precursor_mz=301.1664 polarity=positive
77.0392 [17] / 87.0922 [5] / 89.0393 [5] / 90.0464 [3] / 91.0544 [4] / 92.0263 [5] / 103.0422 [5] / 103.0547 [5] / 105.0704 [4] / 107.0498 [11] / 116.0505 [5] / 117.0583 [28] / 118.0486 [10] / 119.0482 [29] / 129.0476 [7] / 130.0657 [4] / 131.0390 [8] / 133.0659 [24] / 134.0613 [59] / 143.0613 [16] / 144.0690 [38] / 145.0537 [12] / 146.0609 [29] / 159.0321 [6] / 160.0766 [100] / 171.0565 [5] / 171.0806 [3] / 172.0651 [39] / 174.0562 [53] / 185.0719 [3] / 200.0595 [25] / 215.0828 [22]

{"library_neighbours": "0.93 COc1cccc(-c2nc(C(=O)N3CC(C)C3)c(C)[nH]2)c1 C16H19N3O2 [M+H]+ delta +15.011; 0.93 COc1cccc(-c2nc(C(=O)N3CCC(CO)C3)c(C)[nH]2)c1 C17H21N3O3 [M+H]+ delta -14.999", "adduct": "[M+H]+", "formula": "C16H20N4O2", "fragments": "200.0595 C11H8N2O2+, 172.0651 C10H8N2O+, 144.0690 C9H8N2+", "diagnostic_ions": "77.0392 = phenyl", "groups": "amide, methoxy, secondary amine, benzene ring, piperazine, imidazole", "smiles": "COc1cccc(-c2nc(C(=O)N3CCNCC3)c(C)[nH]2)c1", "instrument": "Bruker timsTOF Pro 2", "collision_energy": "60 eV", "ccs": "177.5"}
